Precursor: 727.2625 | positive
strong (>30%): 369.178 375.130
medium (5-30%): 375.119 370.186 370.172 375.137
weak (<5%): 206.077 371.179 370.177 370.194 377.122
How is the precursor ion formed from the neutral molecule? [2M+Na]+. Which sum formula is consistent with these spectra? C19H20N4OS. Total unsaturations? 12. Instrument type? Bruker timsTOF Pro 2. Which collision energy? 60 eV. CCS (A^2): 272.8.
